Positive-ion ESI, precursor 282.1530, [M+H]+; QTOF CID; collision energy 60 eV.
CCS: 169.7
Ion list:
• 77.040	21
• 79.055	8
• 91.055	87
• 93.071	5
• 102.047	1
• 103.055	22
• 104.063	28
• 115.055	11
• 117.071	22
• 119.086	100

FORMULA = C15H23NO2S
SMILES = Cc1ccc(CN2CCCC(S(C)(=O)=O)C2)cc1C
